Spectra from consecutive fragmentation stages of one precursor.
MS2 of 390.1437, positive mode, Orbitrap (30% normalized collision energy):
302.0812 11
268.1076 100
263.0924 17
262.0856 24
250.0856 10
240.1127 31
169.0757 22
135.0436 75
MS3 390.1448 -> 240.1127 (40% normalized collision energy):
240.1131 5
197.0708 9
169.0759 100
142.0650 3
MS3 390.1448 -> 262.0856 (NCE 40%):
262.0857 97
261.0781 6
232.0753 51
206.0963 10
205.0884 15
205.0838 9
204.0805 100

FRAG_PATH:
C22H20N3O4+ -(C8H6O3)-> C14H14N3O+
C22H20N3O4+ -(C5H8N2O2)-> C17H12NO2+
adduct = [M+H]+
formula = C22H19N3O4
class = Pyridoindoles
smiles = CN1CC(=O)N2C(Cc3c([nH]c4ccccc34)C2c2ccc3c(c2)OCO3)C1=O
name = Tadalafil
